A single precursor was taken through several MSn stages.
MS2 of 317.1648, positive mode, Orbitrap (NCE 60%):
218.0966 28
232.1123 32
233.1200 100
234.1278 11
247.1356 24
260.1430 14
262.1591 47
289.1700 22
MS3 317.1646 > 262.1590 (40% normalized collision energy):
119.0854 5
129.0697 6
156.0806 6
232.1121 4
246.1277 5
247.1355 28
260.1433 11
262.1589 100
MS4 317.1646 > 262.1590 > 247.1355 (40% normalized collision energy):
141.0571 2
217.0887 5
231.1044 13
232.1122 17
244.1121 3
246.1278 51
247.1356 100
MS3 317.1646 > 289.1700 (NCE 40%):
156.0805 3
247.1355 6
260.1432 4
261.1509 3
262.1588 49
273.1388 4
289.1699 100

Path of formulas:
C21H21N2O+ -(C2HNO)-> C19H20N+ -(CH3)-> C18H17N+
C21H21N2O+ -(CO)-> C20H21N2+
1. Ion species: [M+H]+
2. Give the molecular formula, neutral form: C21H20N2O
3. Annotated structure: Cc1ccc(-c2cc(C(=O)NC3CC3)c3ccccc3n2)c(C)c1
